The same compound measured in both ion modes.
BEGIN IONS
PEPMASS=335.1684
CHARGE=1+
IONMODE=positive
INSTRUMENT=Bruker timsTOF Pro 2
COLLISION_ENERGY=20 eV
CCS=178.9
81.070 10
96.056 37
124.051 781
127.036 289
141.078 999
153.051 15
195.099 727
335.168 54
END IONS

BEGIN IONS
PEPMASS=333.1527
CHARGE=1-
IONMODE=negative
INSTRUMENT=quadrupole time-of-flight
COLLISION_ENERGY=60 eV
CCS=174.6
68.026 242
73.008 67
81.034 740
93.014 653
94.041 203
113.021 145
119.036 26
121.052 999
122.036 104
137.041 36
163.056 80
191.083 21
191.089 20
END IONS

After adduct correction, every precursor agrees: 334.1611 from 335.1684 as [M+H]+; 334.1600 from 333.1527 as [M-H]-.
Give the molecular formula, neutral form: C17H20F2N4O. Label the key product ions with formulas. from the [M+H]+ precursor, 195.099 C12H13F2+; 141.078 C5H9N4O+; 127.036 C7H5F2+; 124.051 C5H6N3O+; 96.056 C4H6N3+. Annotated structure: O=C(CCc1nnc[nH]1)NC1(c2ccc(F)cc2F)CCCCC1.
